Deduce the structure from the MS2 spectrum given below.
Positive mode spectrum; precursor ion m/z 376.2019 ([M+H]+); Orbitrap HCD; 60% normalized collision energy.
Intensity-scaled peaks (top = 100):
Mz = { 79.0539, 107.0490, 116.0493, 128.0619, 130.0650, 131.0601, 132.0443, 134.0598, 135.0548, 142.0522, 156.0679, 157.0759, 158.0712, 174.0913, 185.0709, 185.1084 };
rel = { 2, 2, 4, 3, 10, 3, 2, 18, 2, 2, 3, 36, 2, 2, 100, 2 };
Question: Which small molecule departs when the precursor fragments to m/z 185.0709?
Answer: C12H17NO
Question: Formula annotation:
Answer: C23H25N3O2
Question: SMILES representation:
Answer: Cc1ccn(-c2ccc(C(=O)N3CCC(COc4ccccc4)CC3)cc2)n1
